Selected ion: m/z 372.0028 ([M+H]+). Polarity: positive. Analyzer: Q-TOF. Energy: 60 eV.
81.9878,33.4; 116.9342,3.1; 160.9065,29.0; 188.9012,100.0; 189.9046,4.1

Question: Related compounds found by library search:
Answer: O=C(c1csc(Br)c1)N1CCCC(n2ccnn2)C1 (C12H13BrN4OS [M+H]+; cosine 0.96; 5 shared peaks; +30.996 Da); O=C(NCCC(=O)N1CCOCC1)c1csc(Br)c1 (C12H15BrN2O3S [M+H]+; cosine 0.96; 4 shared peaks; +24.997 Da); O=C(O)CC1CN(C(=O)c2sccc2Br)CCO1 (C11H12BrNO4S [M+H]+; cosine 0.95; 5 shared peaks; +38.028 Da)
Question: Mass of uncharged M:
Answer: 370.9939
Question: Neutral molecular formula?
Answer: C13H14BrN3O3S
Question: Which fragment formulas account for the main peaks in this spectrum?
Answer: 188.9012 C5H2BrOS+, 160.9065 C4H2BrS+, 81.9878 C4H2S+
Question: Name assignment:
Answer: 2-[(2R,4S)-1-(5-bromothiophene-3-carbonyl)-4-methoxypyrrolidin-2-yl]-5-methyl-1,3,4-oxadiazole
Question: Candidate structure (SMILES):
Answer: COC1CC(c2nnc(C)o2)N(C(=O)c2csc(Br)c2)C1
